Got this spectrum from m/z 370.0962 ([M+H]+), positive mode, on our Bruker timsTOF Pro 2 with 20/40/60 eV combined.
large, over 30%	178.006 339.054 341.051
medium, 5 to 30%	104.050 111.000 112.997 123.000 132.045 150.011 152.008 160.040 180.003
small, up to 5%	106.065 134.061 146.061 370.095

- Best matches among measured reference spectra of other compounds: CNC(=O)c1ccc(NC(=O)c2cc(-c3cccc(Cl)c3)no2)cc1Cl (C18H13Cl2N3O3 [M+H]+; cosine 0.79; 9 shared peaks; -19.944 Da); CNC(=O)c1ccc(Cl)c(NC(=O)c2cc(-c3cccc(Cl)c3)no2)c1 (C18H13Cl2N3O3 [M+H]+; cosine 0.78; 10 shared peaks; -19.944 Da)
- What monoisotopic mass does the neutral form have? 369.0880
- Suggest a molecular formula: C19H16ClN3O3
- Identify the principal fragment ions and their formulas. 339.054 C18H12ClN2O3+; 178.006 C9H5ClNO+; 160.040 C9H6NO2+; 150.011 C8H5ClN+; 111.000 C6H4Cl+
- Which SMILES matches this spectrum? CNC(=O)c1cccc(NC(=O)c2cc(-c3cccc(Cl)c3)no2)c1C
